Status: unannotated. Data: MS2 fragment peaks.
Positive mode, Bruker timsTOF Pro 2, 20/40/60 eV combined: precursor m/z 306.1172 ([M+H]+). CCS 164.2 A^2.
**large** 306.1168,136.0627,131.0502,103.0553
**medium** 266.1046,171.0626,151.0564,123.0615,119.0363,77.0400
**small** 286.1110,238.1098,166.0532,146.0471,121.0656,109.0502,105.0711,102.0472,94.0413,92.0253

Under [M+H]+, neutral M equals 306.1172 - 1.0073 = 305.1099 Da.
Taking C14H13F2N5O from the 38 candidates at 10 ppm (+3.6 ppm error, RDBE 10).
Fragment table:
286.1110 C14H13FN5O+, loss of hydrogen fluoride (FH)
266.1046 C14H12N5O+, loss of F2H2
171.0626 C9H9F2O+, loss of C5H5N5
151.0564 C9H8FO+, loss of C5H6FN5
131.0502 C9H7O+, loss of C5H7F2N5
Putative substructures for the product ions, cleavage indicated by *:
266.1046 *C(*)Oc1ccccc1C(C)Nc1ncnc2nc[nH]c12
171.0626 *C(C)c1ccccc1OC(F)F
The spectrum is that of N-{1-[2-(difluoromethoxy)phenyl]ethyl}-7H-purin-6-amine, C14H13F2N5O, SMILES CC(Nc1ncnc2nc[nH]c12)c1ccccc1OC(F)F.
